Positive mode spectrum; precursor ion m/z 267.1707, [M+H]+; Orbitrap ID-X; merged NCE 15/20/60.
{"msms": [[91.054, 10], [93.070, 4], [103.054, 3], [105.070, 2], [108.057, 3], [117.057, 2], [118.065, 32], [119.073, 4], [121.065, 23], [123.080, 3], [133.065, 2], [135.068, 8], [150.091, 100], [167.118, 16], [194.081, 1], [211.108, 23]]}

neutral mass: 266.1630
precursor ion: C14H23N2O3+
fragments: 211.108 C10H15N2O3+, 167.118 C9H15N2O+, 150.091 C9H12NO+, 121.065 C8H9O+, 118.065 C8H8N+
neutral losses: C4H8 (butene) to 211.108, C5H8O2 (C5H8O2 (Boc group as isobutene + CO2)) to 167.118
diagnostic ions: 91.054 = benzyl/tropylium
formula: C14H22N2O3
rdbe: 5
groups: methoxy; primary amine; carbamate; benzene ring
smiles: C(N)C(NC(=O)OC(C)(C)C)c1ccccc1OC
